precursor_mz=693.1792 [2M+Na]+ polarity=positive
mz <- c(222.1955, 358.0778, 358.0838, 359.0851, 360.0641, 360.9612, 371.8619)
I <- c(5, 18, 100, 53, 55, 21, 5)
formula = C15H17N3O4S
instrument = Bruker timsTOF Pro 2
collision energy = 20 eV
ccs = 256.7
